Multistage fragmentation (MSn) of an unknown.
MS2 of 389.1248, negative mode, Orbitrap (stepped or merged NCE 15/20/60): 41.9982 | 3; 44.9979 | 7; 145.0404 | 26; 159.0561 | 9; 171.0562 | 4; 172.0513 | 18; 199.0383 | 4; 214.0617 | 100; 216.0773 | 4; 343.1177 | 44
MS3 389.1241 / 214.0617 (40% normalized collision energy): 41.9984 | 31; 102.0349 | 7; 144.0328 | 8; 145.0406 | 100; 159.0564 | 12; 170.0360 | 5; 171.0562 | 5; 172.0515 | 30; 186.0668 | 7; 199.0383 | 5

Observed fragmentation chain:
C21H17N4O4-, minus C10H9NO2 gives C11H8N3O2-
- Which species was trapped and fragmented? [M+HCOO]-
- Which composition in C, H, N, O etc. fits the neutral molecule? C20H16N4O2
- Which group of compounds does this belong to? Diazanaphthalenes / Benzodiazines
- Substance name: Glyantrypine
- SMILES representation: O=C1NCc2nc3ccccc3c(=O)n2C1Cc1c[nH]c2ccccc12
